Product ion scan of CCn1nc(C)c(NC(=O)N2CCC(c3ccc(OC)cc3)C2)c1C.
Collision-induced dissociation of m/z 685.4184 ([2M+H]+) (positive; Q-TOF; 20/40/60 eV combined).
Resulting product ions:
strong (>30%): 343.2136
medium (5-30%): 166.0980 186.0673
Ion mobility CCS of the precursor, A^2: 274.4
